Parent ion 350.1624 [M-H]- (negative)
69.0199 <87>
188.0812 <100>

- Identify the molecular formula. C19H21N5O2
- Which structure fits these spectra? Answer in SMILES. COc1ccc(CCNC(=O)C(Cc2ccccc2)n2cnnn2)cc1
- Instrument: Orbitrap ID-X
- CE: NCE 20%
